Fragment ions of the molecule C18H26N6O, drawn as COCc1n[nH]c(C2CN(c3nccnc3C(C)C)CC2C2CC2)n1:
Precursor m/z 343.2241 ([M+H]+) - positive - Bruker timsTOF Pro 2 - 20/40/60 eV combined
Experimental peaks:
```text
108.0737 : 3
121.0750 : 4 <C7H9N2+>
133.0673 : 4
146.0818 : 3
147.0812 : 4
150.1033 : 8 <C8H12N3+>
162.1035 : 12 <C9H12N3+>
174.1034 : 3 <C10H12N3+>
188.1188 : 4 <C11H14N3+>
194.1296 : 4 <C10H16N3O+>
230.1662 : 8 <C14H20N3+>
257.1768 : 3
283.1928 : 5
311.1983 : 6 <C17H23N6+>
343.2260 : 100 <C18H27N6O+>
```
